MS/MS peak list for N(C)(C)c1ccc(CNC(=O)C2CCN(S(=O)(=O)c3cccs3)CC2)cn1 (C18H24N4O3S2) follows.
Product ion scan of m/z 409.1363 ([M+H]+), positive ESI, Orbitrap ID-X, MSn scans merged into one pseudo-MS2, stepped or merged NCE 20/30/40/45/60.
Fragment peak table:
m/z 42.0338 intensité 4 C2H4N+, m/z 65.0385 intensité 18 C5H5+, m/z 66.0463 intensité 12 C5H6+, m/z 67.0415 intensité 10 C4H5N+, m/z 67.0541 intensité 10 C5H7+, m/z 92.0494 intensité 19 C6H6N+, m/z 93.0572 intensité 69 C6H7N+, m/z 94.0650 intensité 28 C6H8N+, m/z 106.0650 intensité 6 C7H8N+, m/z 107.0727 intensité 4 C7H9N+, m/z 119.0603 intensité 5 C7H7N2+, m/z 120.0680 intensité 14 C7H8N2+, m/z 123.0914 intensité 10 C7H11N2+, m/z 135.0914 intensité 100 C8H11N2+, m/z 148.0866 intensité 4 C8H10N3+, m/z 409.1356 intensité 25 C18H25N4O3S2+
